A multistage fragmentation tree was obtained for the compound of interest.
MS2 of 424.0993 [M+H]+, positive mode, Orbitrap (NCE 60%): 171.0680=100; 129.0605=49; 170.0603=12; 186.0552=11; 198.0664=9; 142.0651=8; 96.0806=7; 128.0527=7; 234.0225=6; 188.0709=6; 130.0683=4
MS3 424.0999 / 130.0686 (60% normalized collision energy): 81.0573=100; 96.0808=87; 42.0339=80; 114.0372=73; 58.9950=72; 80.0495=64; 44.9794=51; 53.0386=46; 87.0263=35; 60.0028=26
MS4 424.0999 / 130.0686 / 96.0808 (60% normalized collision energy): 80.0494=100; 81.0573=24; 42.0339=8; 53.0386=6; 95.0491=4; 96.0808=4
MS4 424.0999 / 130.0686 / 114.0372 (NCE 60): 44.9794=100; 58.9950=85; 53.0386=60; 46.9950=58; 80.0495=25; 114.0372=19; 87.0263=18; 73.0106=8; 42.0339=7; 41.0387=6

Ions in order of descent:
C18H22N3O5S2+, minus C12H10N2O5S gives C6H12NS+, minus H2S gives C6H10N+
C18H22N3O5S2+, minus C12H10N2O5S gives C6H12NS+, minus CH4 gives C5H8NS+
What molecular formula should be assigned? C18H21N3O5S2. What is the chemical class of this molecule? Organooxygen compounds / Ethers. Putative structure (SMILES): CC1(C)SCCN(S(=O)(=O)c2ccc(Oc3ccncc3)cc2)C1C(=O)NO. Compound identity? Prinomastat.
